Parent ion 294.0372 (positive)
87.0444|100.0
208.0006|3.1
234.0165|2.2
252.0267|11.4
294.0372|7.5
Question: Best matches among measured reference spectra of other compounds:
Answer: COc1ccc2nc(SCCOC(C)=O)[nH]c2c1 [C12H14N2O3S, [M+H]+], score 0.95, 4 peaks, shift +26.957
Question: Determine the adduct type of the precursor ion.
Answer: [M+H]+
Question: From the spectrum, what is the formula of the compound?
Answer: C12H11N3O2S2
Question: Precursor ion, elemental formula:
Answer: C12H12N3O2S2+
Question: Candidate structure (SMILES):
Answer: CC(=O)OCCSc1nnc2sc3ccccc3n12
Question: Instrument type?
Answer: Bruker timsTOF Pro 2
Question: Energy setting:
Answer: 20 eV
Question: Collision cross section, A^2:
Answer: 157.8
